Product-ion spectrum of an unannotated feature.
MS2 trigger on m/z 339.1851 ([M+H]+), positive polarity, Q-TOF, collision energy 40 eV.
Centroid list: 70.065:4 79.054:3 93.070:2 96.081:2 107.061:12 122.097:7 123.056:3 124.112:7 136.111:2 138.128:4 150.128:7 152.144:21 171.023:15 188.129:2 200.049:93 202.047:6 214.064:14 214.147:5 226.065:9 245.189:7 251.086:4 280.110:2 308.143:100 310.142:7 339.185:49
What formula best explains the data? C16H26N4O2S. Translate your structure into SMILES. CNS(=O)(=O)c1ccc(N2CCC3(CCN(C)CC3)CC2)nc1.
